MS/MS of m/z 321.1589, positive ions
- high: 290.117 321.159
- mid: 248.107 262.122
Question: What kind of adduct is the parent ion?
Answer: [M+H]+
Question: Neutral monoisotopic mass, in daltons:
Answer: 320.1525
Question: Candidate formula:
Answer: C20H20N2O2
Question: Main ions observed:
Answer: 290.117 C19H16NO2+; 262.122 C18H16NO+; 248.107 C17H14NO+
Question: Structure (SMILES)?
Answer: COc1cccc(-c2[nH]c3ccccc3c2C2CCC(=O)N2C)c1
Question: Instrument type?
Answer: Orbitrap ID-X
Question: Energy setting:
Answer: NCE 20%
